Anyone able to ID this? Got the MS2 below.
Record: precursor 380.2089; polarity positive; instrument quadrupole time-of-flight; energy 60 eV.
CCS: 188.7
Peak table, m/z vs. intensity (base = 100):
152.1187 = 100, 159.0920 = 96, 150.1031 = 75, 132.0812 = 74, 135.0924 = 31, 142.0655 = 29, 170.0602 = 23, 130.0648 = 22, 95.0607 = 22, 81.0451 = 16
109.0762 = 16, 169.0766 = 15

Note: [M+H]+ assumed; M = 380.2089 - 1.0073 = 379.2016 Da.
Candidates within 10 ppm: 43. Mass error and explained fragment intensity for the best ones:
C18H26FN5O3 -0.9 ppm, 100%
C21H25N5O2 +2.1 ppm, 100%
C16H26ClN9 +4.4 ppm, 100%
C16H23F2N9 -7.4 ppm, 100%
C19H24F3N5 +8.6 ppm, 100%
Fragment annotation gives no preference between C21H25N5O2 and C16H26ClN9; C21H25N5O2 is the formula (+2.1 ppm, RDBE 12).
The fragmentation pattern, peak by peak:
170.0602 C11H8NO+, loss of C10H18N4O
159.0920 C10H11N2+, loss of C11H15N3O2; tryptophan immonium
152.1187 C8H14N3+, loss of C13H12N2O2
150.1031 C8H12N3+, loss of C13H14N2O2
142.0655 C10H8N+, loss of C11H18N4O2
135.0924 C8H11N2+, loss of C13H15N3O2
132.0812 C9H10N+, loss of C12H16N4O2
Everything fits c1[nH]c2ccccc2c1CC(NC(C)=O)C(=O)N1CCC(c2ccn[nH]2)CC1, a C21H25N5O2 molecule.
Stereochemistry: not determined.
